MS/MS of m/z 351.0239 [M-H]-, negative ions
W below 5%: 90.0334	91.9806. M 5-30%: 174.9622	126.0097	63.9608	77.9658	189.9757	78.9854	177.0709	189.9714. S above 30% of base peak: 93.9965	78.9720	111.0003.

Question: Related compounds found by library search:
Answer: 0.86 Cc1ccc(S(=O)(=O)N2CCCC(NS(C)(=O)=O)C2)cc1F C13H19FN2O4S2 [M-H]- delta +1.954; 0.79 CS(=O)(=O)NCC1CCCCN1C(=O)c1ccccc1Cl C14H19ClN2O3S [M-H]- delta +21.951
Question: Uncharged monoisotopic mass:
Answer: 352.0318
Question: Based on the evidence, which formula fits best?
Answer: C12H17ClN2O4S2
Question: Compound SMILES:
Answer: CS(=O)(=O)NC1CCCN(S(=O)(=O)c2cccc(Cl)c2)C1
Question: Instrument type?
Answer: Bruker timsTOF Pro 2
Question: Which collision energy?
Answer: 60 eV
Question: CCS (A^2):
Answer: 182.9
